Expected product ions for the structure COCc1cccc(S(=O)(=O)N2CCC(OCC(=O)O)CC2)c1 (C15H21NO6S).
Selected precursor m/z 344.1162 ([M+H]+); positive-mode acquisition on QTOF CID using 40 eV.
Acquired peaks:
Product m/z	RelativeIntensity
77.0395	6
82.0660	4
89.0394	63
91.0549	25
121.0653	100
139.0759	4
155.0167	2
182.0275	4
185.0273	22
236.0749	2
